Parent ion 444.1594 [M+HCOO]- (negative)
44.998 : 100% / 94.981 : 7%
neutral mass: 399.1617
formula: C21H25N3O3S
rdbe: 11
smiles: O(C)c1cc(CC(=O)NCCn2nc(C)c(-c3ccsc3)c2C)ccc1OC
instrument: Orbitrap ID-X
collision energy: 15% (normalized)
